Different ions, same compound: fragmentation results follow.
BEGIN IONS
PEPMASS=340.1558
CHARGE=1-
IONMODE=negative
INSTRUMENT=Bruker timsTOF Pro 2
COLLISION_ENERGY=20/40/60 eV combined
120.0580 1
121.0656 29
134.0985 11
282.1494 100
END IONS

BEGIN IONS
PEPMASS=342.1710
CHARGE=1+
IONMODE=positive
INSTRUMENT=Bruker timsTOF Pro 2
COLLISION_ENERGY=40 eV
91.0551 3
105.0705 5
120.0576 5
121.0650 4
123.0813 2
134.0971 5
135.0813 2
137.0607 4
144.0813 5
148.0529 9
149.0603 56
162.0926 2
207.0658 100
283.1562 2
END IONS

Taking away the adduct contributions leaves 341.1631 from 340.1558 as [M-H]-, 341.1637 from 342.1710 as [M+H]+.
Chemical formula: C20H23NO4. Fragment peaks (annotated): from the [M+H]+ precursor, 207.0658 C11H11O4+; 149.0603 C9H9O2+; 148.0529 C9H8O2+; 144.0813 C10H10N+; 120.0576 C8H8O+. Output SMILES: O(CC(=O)O)c1c(C)cc(C(=O)Nc2c(C)cccc2CC)cc1C.
